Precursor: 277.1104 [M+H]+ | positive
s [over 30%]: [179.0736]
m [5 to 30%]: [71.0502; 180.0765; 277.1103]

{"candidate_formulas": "C13H13FN4O2 (+3.1 ppm), C9H18F2O7 (+3.9 ppm), C8H11F3N8 (-10.0 ppm); 27 CHNOPSFCl formulas within 10 ppm", "formula": "C13H13FN4O2", "rdbe": "9", "smiles": "O=C(Nc1cccc(F)c1-c1nc[nH]n1)C1CCCO1", "instrument": "Bruker timsTOF Pro 2", "collision_energy": "20 eV", "ccs": "158.2"}
